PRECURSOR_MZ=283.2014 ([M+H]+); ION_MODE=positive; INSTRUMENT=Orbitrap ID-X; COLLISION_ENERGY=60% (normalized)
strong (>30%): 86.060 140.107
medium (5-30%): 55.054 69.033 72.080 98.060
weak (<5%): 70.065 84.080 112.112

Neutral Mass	282.1943
Formula	C15H26N2O3
Groups	amide; lactam; alcohol
Smiles	CC(C)C(C(=O)NC1CCC(O)CC1)N1CCCC1=O
